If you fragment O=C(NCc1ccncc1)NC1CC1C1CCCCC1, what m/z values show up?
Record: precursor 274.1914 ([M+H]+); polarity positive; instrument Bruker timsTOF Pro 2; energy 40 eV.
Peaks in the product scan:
135.056 [100][C7H7N2O+]  107.061 [18][C6H7N2+]  93.058 [16][C6H7N+]  81.070 [6][C6H9+]  80.050 [6][C5H6N+]
